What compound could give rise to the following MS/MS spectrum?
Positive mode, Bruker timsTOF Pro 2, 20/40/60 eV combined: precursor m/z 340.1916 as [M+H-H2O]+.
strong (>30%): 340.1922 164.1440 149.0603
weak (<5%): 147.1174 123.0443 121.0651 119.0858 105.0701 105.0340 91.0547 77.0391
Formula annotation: C21H27NO4. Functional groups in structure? amide, alcohol, benzene ring. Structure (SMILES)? C1C2CC3CC1C(O)(CNC(=O)Cc1ccc4c(c1)OCCO4)C(C2)C3.
